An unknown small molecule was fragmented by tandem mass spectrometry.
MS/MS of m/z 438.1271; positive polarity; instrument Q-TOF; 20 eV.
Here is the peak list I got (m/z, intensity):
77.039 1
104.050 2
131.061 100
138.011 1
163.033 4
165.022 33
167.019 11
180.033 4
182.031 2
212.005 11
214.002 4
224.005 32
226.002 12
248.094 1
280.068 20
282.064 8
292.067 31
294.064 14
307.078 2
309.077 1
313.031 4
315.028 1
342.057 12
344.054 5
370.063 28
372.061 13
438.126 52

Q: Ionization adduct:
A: [M+H]+
Q: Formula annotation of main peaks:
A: 370.063 C16H13ClN7S+, 292.067 C14H15ClN3S+, 280.068 C13H15ClN3S+, 224.005 C9H7ClN3S+, 212.005 C8H7ClN3S+, 180.033 C8H7ClN3+, 163.033 C8H7N2S+
Q: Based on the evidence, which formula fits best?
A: C21H20ClN7S
Q: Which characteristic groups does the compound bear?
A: thioether, benzene ring, aryl chloride
Q: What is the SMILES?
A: Clc1ccccc1-c1nnc(SCc2nnnn2-c2ccccc2)n1C1CCCC1
